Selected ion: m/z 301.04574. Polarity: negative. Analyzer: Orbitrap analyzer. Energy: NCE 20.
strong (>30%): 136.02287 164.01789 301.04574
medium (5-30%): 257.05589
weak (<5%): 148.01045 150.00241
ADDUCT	[M-H]-
FORMULA	C15H11FN2O2S
GROUPS	amide, benzene ring, thiazole, aryl fluoride
SMILES	O=C(Cn1c(=O)sc2ccccc21)Nc1cccc(F)c1
NAME	N-(3-fluorophenyl)-2-(2-oxo-1,3-benzothiazol-3(2H)-yl)acetamide
